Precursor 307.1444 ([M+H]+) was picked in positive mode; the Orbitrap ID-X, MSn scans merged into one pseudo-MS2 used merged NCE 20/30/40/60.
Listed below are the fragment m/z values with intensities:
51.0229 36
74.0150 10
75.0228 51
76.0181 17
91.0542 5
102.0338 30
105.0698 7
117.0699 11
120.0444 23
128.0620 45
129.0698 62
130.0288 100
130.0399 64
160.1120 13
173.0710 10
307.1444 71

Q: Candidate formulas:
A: C12H23F4O2P (-0.2 ppm), C19H18N2O2 (+1.0 ppm), C16H22ClF3 (+3.0 ppm), C8H21ClF2N6O2 (-3.7 ppm); 17 CHNOPSFCl formulas within 5 ppm
Q: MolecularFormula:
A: C19H18N2O2
Q: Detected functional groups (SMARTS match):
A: amide, nitrile, benzene ring
Q: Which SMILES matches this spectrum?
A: N(C)(CC1Cc2ccccc2CO1)C(=O)c1ccc(C#N)cc1
